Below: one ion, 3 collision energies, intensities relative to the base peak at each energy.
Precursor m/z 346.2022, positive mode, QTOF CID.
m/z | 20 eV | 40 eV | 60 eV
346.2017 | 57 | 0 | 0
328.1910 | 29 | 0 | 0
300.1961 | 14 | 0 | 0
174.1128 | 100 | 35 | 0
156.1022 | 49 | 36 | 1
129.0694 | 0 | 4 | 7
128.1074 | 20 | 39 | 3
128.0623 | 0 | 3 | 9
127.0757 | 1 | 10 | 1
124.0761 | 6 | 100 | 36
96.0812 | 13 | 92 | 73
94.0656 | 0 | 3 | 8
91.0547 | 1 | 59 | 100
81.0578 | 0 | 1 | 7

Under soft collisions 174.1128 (C8H16NO3+) leads; under hard collisions 91.0547 (C7H7+) leads.
1. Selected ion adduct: [M+H]+
2. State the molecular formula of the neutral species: C20H27NO4
3. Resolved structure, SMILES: COCC1(C(=O)O)CCCN(C(=O)CC2CC(c3ccccc3)C2)C1
